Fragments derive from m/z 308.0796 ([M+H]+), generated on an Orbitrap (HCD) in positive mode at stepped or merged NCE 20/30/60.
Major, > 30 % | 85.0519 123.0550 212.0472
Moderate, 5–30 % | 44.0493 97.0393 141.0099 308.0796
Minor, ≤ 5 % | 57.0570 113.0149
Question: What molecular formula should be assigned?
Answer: C14H14ClN3O3
Question: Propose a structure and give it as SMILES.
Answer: O=C(COc1ccc(Cl)cc1)NCCn1ncccc1=O
